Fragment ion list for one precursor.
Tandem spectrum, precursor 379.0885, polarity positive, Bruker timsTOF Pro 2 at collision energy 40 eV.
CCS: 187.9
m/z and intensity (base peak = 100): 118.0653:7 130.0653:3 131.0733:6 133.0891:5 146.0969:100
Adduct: [M+H]+
Formula: C18H19ClN2O3S
Smiles: CS(=O)(=O)c1ccc(Cl)c(NC(=O)CN2CCCc3ccccc32)c1
Name: N-(2-chloro-5-methanesulfonylphenyl)-2-(1,2,3,4-tetrahydroquinolin-1-yl)acetamide
